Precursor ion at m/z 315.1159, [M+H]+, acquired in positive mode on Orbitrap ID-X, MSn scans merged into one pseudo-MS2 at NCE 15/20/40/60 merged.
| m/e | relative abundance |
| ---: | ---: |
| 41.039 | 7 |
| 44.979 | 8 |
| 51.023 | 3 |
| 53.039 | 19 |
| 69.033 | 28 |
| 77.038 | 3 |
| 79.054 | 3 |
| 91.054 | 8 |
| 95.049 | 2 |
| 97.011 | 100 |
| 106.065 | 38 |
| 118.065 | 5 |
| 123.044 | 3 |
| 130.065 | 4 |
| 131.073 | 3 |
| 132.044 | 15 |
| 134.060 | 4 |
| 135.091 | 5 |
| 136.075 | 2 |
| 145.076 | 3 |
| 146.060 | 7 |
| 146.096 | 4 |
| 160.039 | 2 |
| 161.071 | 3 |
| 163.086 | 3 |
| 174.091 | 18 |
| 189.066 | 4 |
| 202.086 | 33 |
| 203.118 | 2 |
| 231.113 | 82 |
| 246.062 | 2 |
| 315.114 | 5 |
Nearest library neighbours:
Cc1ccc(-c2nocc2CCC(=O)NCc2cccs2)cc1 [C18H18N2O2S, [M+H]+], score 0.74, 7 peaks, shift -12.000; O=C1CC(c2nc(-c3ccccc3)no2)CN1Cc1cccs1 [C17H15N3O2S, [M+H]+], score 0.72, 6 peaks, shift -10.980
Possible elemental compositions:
C16H20ClFO3 (+0.4 ppm), C17H18N2O2S (-0.9 ppm), C12H19ClN6S (+1.8 ppm); 25 CHNOPSFCl formulas within 5 ppm
Give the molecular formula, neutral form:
C17H18N2O2S
Can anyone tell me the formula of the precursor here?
C17H19N2O2S+
Proposed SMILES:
O=C(Cc1ccc(NC(=O)C2CC2)cc1)NCc1cccs1
